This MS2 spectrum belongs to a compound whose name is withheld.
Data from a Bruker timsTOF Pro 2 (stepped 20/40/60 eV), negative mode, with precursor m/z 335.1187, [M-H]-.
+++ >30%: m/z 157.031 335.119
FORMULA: C15H20N4O3S
SMILES: CCCn1c(SCC(=O)NCc2ccc(OC)cc2)n[nH]c1=O
NAME: N-[(4-methoxyphenyl)methyl]-2-[(5-oxo-4-propyl-4,5-dihydro-1H-1,2,4-triazol-3-yl)sulfanyl]acetamide
